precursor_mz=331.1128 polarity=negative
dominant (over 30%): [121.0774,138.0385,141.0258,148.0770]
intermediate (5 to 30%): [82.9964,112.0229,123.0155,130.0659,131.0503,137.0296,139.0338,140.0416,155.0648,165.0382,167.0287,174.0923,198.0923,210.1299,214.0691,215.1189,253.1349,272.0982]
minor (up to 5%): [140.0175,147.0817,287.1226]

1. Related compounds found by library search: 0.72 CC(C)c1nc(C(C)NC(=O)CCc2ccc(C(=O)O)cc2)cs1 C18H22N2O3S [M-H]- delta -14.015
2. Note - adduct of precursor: [M-H]-
3. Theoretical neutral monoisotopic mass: 332.1195
4. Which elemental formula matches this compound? C17H20N2O3S
5. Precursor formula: C17H19N2O3S-
6. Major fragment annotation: 272.0982 C15H16N2OS-; 148.0770 C9H10NO-; 138.0385 C7H8NS-; 131.0503 C9H7O-; 112.0229 C5H6NS-
7. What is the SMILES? CCc1nc(C(C)NC(=O)CCc2ccc(C(=O)O)cc2)cs1
8. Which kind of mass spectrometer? Bruker timsTOF Pro 2
9. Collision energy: 40 eV
10. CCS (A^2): 177.2
